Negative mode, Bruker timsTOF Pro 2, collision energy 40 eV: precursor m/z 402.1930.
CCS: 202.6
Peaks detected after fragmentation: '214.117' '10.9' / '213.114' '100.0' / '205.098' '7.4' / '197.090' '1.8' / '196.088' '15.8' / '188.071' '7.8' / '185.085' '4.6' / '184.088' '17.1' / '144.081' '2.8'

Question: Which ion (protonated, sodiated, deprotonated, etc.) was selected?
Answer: [M-H]-
Question: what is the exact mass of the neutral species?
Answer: 403.2008
Question: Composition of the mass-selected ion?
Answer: C23H24N5O2-
Question: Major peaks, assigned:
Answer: 213.114 C12H13N4-, 205.098 C11H13N2O2-, 196.088 C12H10N3-, 188.071 C11H10NO2-, 184.088 C11H10N3-
Question: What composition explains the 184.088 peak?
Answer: C11H10N3-
Question: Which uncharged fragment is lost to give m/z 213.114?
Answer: C11H11NO2
Question: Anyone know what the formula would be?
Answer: C23H25N5O2
Question: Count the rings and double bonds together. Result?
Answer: 14
Question: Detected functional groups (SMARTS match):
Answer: amide, benzene ring, pyrrolidine
Question: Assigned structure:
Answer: Cc1cc(C)cc(C(=O)NCC(=O)N2CCCC2c2nc(-c3ccccc3)n[nH]2)c1
